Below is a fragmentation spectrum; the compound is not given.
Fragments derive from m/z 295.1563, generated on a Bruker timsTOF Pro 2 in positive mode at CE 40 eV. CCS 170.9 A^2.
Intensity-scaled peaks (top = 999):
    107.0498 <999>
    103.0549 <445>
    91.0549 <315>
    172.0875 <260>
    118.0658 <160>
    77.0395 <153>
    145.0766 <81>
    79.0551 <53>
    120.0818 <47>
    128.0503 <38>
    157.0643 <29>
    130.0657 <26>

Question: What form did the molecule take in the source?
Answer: [M+H]+
Question: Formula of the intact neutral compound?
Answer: C17H18N4O
Question: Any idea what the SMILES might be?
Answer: Oc1cccc(CNC(Cn2cncn2)c2ccccc2)c1
